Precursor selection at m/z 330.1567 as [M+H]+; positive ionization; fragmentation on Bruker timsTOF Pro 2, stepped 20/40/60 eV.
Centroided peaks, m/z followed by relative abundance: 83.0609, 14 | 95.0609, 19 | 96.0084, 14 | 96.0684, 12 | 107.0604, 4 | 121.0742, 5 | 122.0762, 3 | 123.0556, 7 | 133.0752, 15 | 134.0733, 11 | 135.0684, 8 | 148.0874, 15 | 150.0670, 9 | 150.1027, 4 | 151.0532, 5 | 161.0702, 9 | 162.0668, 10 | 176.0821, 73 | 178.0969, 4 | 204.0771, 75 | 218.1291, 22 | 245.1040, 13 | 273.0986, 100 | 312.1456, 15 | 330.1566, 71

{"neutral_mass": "329.1488", "precursor_ion": "C16H20N5O3+", "formula": "C16H19N5O3", "rdbe": "10", "smiles": "c1conc1C(=O)NC1CCC(=O)N(C2CC2)C1c1nccn1C"}
